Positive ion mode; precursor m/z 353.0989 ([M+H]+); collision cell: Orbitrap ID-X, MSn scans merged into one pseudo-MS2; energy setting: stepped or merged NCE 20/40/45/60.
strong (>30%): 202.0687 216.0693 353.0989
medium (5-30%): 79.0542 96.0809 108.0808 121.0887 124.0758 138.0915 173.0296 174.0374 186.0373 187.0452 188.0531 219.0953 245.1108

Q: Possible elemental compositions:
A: C16H20N2O3S2 (+0.3 ppm), C21H14F2O3 (+1.5 ppm), C10H21N6O2PS2 (+3.2 ppm); 63 CHNOPSFCl formulas within 5 ppm
Q: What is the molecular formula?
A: C16H20N2O3S2
Q: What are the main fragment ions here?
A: 245.1108 C14H17N2S+; 216.0693 C9H14NO3S+; 202.0687 C12H12NS+; 186.0373 C11H8NS+; 138.0915 C8H12NO+; 121.0887 C8H11N+; 108.0808 C7H10N+; 79.0542 C6H7+
Q: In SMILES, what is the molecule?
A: O=S1(=O)CC(O)C(N2CCC(c3nc4ccccc4s3)CC2)C1
